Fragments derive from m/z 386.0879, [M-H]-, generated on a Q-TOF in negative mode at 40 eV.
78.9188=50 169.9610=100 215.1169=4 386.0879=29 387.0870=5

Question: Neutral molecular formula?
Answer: C19H22BrN3O
Question: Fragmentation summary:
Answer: 215.1169 C13H15N2O-, 169.9610 C6H5BrN-, 78.9188 Br-
Question: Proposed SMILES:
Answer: O=C(CNc1ccccc1N1CCCCC1)Nc1ccc(Br)cc1
